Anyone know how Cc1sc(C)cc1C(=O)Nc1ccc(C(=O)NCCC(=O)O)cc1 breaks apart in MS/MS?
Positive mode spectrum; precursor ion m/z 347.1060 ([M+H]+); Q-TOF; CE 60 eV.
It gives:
67.0547	5
77.0386	8 (C6H5+)
78.0464	3 (C6H6+)
111.0270	27 (C6H7S+)
139.0219	100 (C7H7OS+)
141.0177	5
Collision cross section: 192.9
